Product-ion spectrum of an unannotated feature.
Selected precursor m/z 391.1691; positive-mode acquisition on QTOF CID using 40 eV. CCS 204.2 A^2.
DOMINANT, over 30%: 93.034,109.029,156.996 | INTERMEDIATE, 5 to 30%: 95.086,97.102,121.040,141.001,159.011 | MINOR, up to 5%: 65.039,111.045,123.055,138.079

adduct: [M+H]+
neutral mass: 390.1613
precursor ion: C20H27N2O4S+
fragments: 159.011 C6H7O3S+, 156.996 C6H5O3S+, 141.001 C6H5O2S+, 138.079 C7H10N2O+, 121.040 C6H5N2O+, 97.102 C7H13+, 95.086 C7H11+, 93.034 C6H5O+
formula: C20H26N2O4S
rdbe: 9
groups: aniline nitrogen, sulfonamide, benzene ring
name: 4-(cyclohexylmethoxy)-N-(5-cyclopropyl-3-methyl-1,2-oxazol-4-yl)benzene-1-sulfonamide
smiles: Cc1noc(C2CC2)c1NS(=O)(=O)c1ccc(OCC2CCCCC2)cc1
